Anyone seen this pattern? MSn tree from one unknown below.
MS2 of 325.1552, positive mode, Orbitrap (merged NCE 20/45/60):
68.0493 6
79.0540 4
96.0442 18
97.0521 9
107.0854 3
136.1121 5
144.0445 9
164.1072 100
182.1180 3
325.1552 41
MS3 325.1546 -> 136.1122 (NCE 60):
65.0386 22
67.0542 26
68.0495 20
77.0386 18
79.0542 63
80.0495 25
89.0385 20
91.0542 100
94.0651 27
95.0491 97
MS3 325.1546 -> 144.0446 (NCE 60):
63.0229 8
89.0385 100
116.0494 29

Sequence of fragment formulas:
C19H21N2O3+ -(C10H7NO3)-> C9H14N+
C19H21N2O3+ -(C10H15NO2)-> C9H6NO+
- Ionization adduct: [M+H]+
- Give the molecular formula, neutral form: C19H20N2O3
- Name: dolasetron
- Structural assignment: O=C(OC1CC2CC3CC(C1)N2CC3=O)c1c[nH]c2ccccc12
